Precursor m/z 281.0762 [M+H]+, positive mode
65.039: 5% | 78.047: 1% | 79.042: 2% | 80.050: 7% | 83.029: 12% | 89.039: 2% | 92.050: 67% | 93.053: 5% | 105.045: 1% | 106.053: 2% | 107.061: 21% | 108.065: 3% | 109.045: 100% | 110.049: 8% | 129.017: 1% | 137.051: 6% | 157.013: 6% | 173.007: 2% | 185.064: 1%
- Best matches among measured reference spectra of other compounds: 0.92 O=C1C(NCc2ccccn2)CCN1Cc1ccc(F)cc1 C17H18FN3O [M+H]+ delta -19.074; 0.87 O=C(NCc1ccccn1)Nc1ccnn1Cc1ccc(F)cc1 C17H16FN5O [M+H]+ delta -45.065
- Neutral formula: C13H13FN2O2S
- What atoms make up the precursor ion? C13H14FN2O2S+
- Characteristic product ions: 109.045 = fluorobenzyl
- Compound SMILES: Fc1ccc(S(=O)(=O)NCc2ccccn2)cc1C
- Instrument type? Bruker timsTOF Pro 2
- Energy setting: 40 eV
- Collision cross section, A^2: 161.5
